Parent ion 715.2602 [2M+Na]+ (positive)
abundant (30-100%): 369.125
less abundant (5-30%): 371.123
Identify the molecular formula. C18H22N2O3S
Interpreted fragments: 369.125 C18H22N2NaO3S+
Instrument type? Bruker timsTOF Pro 2
CE: 40 eV
CCS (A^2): 265.1
